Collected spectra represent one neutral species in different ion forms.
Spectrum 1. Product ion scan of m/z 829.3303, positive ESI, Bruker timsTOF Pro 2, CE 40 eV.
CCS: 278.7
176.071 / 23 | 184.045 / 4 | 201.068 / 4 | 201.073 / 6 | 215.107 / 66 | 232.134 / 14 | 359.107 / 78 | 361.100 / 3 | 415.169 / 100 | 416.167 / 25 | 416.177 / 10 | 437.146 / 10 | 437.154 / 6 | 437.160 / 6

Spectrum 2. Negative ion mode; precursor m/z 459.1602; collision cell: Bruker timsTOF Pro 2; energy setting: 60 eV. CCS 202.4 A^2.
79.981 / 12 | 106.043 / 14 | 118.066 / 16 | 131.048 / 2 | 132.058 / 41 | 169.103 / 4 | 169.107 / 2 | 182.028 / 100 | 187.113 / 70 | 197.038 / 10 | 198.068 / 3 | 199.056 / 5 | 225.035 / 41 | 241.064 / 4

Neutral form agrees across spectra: 414.1615 from 829.3303 as [2M+H]+; 414.1620 from 459.1602 as [M+HCOO]-.
Q: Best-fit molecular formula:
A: C22H26N2O4S
Q: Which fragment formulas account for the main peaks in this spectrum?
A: from the [2M+H]+ precursor, 415.169 C22H27N2O4S+; 232.134 C14H18NO2+; 215.107 C14H15O2+; 201.068 C8H13N2O2S+; 176.071 C10H10NO2+
Q: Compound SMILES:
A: CC(NC(=O)C1CC12CC(C)(C)Oc1ccccc12)c1cccc(S(N)(=O)=O)c1
